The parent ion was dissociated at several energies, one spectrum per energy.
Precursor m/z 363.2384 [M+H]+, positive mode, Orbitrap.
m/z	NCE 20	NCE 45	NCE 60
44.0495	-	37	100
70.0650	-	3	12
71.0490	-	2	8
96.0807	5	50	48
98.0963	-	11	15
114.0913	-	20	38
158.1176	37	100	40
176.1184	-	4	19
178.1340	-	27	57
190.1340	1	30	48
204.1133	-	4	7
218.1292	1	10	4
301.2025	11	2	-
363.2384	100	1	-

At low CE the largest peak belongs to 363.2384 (C19H31N4O3+); by high CE, 44.0495 (C2H6N+) is largest.
Fragments: 301.2025 C17H25N4O+, 190.1340 C11H16N3+, 178.1340 C10H16N3+, 176.1184 C10H14N3+, 158.1176 C8H16NO2+, 114.0913 C6H12NO+, 98.0963 C6H12N+, 96.0807 C6H10N+
Formula: C19H30N4O3
Smiles: O=C(CN1CCC(OCCO)CC1)Nc1ccc(N2CCCCC2)nc1
